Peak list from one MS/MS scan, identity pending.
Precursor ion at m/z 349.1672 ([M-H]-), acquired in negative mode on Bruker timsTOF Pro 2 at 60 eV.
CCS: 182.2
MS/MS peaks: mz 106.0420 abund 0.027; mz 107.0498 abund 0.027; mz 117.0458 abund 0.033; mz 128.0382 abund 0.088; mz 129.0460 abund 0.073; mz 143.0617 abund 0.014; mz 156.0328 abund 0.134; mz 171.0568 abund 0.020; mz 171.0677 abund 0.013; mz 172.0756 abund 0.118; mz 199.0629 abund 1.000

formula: C20H22N4O2
smiles: CCCOc1cccc(CC(=O)Nc2ccc(-c3nc(C)n[nH]3)cc2)c1
